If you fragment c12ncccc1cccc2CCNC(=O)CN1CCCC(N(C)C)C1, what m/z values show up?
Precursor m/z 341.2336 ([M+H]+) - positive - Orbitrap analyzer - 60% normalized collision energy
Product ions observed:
Abundant [>30%] | 156.081
Less abundant [5-30%] | 96.081	114.091	124.076
Low abundance [<5%] | 69.070	84.081	195.092
